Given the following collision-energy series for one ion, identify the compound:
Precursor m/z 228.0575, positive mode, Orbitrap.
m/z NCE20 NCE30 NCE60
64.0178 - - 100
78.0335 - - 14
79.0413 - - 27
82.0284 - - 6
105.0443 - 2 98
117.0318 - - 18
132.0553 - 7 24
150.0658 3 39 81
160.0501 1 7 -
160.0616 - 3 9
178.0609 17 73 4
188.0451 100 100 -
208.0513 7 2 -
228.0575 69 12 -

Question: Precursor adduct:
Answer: [M+H]+
Question: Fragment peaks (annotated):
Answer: 188.0451 C9H6N3O2+, 178.0609 C8H8N3O2+, 150.0658 C7H8N3O+, 132.0553 C7H6N3+, 117.0318 C6H3N3+
Question: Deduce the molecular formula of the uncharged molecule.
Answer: C9H7F2N3O2
Question: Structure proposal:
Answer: n1c(C(F)F)c(C(=O)O)cc2c1cnn2C
